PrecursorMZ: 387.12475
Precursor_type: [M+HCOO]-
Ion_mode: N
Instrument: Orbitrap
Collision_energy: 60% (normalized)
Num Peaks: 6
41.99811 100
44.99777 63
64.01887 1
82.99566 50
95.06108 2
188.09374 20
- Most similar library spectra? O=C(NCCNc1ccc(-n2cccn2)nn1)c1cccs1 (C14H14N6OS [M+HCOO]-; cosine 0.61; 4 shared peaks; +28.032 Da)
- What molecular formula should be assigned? C16H18N6OS
- Assign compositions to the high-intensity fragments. 188.09374 C9H10N5-; 82.99566 C4H3S-; 41.99811 CNO-
- Functional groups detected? amide; thiophene; pyrazole
- Please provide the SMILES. Cc1cc(C)n(-c2ccc(NCCNC(=O)c3cccs3)nn2)n1
- Compound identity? N-(2-((6-(3,5-dimethyl-1H-pyrazol-1-yl)pyridazin-3-yl)amino)ethyl)thiophene-2-carboxamide
